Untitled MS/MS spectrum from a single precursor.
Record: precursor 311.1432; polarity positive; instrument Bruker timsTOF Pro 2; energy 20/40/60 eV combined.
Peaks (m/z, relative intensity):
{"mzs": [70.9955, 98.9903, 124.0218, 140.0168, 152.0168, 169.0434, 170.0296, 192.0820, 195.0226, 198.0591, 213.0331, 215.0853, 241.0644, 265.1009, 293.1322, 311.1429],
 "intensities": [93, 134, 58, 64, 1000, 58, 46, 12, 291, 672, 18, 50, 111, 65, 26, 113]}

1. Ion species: [M+H]+
2. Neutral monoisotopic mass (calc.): 310.1351
3. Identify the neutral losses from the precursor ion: C2H6O (ethanol) to 265.1009
4. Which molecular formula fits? C15H22N2O3S
5. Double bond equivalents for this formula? 6
6. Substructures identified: ester; amide; thiazole
7. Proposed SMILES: CCOC(=O)c1nc(CCNC(=O)C(C)C2CC2)sc1C
